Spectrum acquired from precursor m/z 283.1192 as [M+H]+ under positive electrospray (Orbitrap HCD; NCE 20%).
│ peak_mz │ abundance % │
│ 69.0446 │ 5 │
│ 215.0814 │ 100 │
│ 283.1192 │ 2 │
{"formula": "C15H14N4O2", "fragments": "215.0814 C12H11N2O2+; 69.0446 C3H5N2+", "groups": "amide, benzene ring, pyridine, imidazole", "smiles": "C(Cn1ccnc1)NC(=O)c1c[nH]c(=O)c2ccccc12", "name": "EiM08-40244"}
